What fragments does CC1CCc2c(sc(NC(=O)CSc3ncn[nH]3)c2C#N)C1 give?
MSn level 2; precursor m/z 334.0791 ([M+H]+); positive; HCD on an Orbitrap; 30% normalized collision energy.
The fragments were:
102.0114:86[C2H4N3S+] 114.0114:532[C3H4N3S+] 132.0219:236 135.0911:193 142.0063:999[C4H4N3OS+] 193.0788:242[C10H13N2S+] 233.0739:165[C12H13N2OS+] 317.0522:837[C14H13N4OS2+]
